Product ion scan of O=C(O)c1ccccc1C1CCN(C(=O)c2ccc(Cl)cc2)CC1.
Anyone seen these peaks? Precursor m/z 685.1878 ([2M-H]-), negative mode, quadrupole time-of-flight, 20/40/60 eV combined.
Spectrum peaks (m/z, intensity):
111.0013, 5
186.0912, 2
262.1227, 8
298.1016, 10
342.0907, 100
